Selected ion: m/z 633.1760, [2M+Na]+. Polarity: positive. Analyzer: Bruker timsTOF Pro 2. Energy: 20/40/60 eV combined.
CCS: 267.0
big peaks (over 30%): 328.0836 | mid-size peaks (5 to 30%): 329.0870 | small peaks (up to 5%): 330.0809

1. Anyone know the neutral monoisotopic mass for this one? 305.0931
2. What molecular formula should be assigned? C15H16ClN3O2
